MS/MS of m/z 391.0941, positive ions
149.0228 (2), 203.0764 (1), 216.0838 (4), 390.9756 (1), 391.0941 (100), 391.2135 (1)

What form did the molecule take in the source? [M+H]+
So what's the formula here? C19H19FN2O2S2
Give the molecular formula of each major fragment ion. 216.0838 C13H14NS+
Which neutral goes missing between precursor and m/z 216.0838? C6H6FNO2S
IHD? 11
Any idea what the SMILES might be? S(=O)(=O)(NCCc1sc(-c2cccc(C)c2)nc1C)c1ccccc1F
MS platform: Orbitrap ID-X
Energy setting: NCE 20
